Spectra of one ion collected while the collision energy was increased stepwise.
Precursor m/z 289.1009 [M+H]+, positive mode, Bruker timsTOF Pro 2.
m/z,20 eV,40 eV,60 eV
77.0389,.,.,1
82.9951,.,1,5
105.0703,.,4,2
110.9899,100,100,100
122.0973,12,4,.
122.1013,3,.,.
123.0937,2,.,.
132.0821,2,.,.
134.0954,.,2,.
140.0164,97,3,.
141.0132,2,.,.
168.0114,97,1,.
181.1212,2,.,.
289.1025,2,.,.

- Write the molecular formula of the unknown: C15H16N2O2S
- Putative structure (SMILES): Cc1cccc(C)c1NC(=O)CNC(=O)c1cccs1
